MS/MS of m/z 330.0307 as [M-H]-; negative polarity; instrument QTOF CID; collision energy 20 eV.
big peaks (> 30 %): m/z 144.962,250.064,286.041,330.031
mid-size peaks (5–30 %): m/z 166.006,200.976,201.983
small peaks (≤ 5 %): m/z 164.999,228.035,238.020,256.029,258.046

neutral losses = CO2 (carbon dioxide) to 286.041
formula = C14H15Cl2NO4
rdbe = 7
groups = carboxylic acid; amide; benzene ring; aryl chloride
smiles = c1(C(=O)N(CC(=O)O)C2CCOCC2)cc(Cl)cc(Cl)c1
